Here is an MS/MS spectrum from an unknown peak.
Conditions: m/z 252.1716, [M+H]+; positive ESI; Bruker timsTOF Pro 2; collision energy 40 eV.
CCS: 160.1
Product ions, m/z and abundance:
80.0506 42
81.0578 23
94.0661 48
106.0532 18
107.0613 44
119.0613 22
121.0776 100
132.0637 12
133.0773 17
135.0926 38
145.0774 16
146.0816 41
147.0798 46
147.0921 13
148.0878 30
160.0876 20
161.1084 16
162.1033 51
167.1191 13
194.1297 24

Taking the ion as [M+H]+, the neutral mass is 252.1716 - 1.0073 = 251.1643 Da.
Within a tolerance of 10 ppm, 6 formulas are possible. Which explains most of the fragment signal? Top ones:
C10H22FN3O3 -0.8 ppm, 22%
C11H26NO3P -2.8 ppm, 25%
C13H21N3O2 +3.8 ppm, 86%
Best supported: C13H21N3O2, mass error +3.8 ppm, RDBE 5.
Main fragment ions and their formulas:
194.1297 C10H16N3O+, loss of C3H6O
162.1033 C9H12N3+, loss of C4H10O2
148.0878 C8H10N3+, loss of C5H12O2
121.0776 C7H9N2+, loss of C6H13NO2
119.0613 C7H7N2+, loss of C6H15NO2
107.0613 C6H7N2+, loss of C7H15NO2
94.0661 C6H8N+, loss of C7H14N2O2
81.0578 C5H7N+, loss of C8H15N2O2
80.0506 C5H6N+, loss of C8H16N2O2
Pieces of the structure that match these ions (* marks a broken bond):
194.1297 *N(c1cc(C)nc(COC)n1)C1CC1
148.0878 *c1nc(C)cc(N(*)C2CC2)n1
107.0613 *Cc1nc(*)cc(C)n1
94.0661 *C(C)CN(*)C1CC1
The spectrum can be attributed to 1-{cyclopropyl[2-(methoxymethyl)-6-methylpyrimidin-4-yl]amino}propan-2-ol, C13H21N3O2, COCc1nc(C)cc(N(CC(C)O)C2CC2)n1.
